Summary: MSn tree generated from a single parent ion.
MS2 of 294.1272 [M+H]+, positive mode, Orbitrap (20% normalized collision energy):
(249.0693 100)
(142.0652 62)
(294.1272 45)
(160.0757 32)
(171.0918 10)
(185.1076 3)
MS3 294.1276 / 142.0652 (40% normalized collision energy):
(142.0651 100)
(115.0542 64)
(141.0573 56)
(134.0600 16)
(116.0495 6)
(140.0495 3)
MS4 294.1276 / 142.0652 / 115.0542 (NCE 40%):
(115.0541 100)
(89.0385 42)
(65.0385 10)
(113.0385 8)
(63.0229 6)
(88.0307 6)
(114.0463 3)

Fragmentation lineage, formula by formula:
C14H20N3O2S+, minus C4H12N2O2S gives C10H8N+, minus CHN gives C9H7+
Question: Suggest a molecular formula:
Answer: C14H19N3O2S
Question: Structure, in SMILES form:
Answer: CN(C)S(=O)(=O)CCNCc1cccc2cccnc12
Question: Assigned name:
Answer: N,N-dimethyl-2-{[(quinolin-8-yl)methyl]amino}ethane-1-sulfonamide
